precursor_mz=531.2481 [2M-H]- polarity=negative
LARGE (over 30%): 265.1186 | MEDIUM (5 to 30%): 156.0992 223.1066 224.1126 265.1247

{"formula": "C13H18N2O4", "fragments": "265.1186 C13H17N2O4-", "instrument": "Bruker timsTOF Pro 2", "collision_energy": "stepped 20/40/60 eV", "ccs": "221.2"}
